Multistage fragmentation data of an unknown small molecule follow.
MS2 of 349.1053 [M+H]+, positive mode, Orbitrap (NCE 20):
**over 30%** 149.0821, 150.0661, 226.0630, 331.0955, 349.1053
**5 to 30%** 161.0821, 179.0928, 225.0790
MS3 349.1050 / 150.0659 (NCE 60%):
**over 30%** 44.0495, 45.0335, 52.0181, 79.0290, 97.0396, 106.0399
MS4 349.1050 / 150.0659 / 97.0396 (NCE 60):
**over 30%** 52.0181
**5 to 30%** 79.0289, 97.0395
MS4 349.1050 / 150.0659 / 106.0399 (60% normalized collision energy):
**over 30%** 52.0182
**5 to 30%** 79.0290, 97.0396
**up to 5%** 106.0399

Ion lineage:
C16H18ClN4O3+, minus C9H10ClNO2 gives C7H8N3O+, minus C3H3N gives C4H5N2O+
C16H18ClN4O3+, minus C9H10ClNO2 gives C7H8N3O+, minus C2H4O gives C5H4N3+
Molecular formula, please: C16H17ClN4O3
Report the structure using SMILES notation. N(CCNC(=O)c1cnccn1)C(=O)COc1ccc(Cl)c(C)c1
